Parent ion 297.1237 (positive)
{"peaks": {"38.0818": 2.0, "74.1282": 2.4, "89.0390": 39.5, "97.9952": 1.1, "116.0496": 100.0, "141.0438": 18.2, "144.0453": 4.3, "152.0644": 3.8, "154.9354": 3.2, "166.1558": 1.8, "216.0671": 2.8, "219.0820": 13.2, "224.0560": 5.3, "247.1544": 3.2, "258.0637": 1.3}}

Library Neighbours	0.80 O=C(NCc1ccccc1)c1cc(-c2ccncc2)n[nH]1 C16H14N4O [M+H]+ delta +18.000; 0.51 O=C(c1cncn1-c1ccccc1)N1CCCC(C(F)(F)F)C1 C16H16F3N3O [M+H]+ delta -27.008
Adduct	[M+H]+
Formula	C17H16N2O3
Smiles	[nH]1ccc2cccc(C(=O)Nc3ccc(OC)c(CO)c3)c12
Name	N-[3-(hydroxymethyl)-4-methoxyphenyl]-1H-indole-7-carboxamide
Instrument	Bruker timsTOF Pro 2
Collision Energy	60 eV
Ccs	232.9
